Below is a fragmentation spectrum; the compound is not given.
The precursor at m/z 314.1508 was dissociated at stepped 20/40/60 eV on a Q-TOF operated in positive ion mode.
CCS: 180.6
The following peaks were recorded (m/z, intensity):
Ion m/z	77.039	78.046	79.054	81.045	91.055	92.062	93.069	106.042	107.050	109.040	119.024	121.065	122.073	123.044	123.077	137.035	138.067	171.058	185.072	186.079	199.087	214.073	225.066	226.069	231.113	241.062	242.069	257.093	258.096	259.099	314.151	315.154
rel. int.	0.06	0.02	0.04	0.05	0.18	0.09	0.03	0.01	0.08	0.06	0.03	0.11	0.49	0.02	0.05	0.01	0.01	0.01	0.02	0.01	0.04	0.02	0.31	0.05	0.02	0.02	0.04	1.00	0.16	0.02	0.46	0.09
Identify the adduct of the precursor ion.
[M+H]+
Elemental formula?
C17H19N3O3
Putative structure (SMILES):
C=CCNC(=O)Nc1ccc(Oc2ccc(C)cc2OC)nc1
